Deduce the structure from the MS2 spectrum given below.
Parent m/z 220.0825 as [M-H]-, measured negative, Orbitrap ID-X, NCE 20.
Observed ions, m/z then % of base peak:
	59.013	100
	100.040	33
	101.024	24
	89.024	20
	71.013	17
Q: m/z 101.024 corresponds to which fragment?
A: C4H5O3-
Q: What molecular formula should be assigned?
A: C8H15NO6
Q: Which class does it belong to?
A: Organic oxygen compounds > Organooxygen compounds
Q: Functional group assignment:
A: amide, aldehyde, alcohol
Q: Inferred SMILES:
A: CC(=O)NC(C=O)C(O)C(O)C(O)CO
